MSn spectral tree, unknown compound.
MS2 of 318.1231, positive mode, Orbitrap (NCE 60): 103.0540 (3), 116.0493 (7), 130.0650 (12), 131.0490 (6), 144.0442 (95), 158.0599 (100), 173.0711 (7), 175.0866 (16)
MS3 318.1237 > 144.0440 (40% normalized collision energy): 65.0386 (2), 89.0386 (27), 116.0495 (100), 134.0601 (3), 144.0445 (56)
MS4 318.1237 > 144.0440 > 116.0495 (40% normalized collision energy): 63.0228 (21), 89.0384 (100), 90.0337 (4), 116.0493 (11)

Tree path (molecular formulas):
C19H16N3O2+ -(C10H10N2O)-> C9H6NO+ -(CO)-> C8H6N+
Q: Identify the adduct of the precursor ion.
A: [M+H]+
Q: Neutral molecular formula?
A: C19H15N3O2
Q: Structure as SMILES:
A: O=C(NCc1ccc(-c2ccoc2)nc1)c1c[nH]c2ccccc12
